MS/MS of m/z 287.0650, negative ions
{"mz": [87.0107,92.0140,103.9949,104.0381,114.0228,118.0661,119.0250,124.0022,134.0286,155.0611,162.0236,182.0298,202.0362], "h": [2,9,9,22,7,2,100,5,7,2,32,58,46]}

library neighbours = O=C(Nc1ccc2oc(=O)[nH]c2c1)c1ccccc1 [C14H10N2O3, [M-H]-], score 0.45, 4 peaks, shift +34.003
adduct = [M-H]-
candidate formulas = C12H11F3N2O3 (+0.3 ppm), C8H10F2N8S (+1.9 ppm), C9H18ClFN2O3S (+4.2 ppm); 48 CHNOPSFCl formulas within 10 ppm
formula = C12H11F3N2O3
fragments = 202.0362 C8H5F3N2O-, 182.0298 C8H4F2N2O-, 124.0022 C3HF3NO-, 119.0250 C6H3N2O-, 103.9949 C3F2NO-, 92.0140 C5H2NO-
rdbe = 7
smiles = C=CCN(CC(F)(F)F)C(=O)c1ccnc(C(=O)O)c1
name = 4-[(prop-2-en-1-yl)(2,2,2-trifluoroethyl)carbamoyl]pyridine-2-carboxylic acid
instrument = Bruker timsTOF Pro 2
collision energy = 40 eV
ccs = 164.3
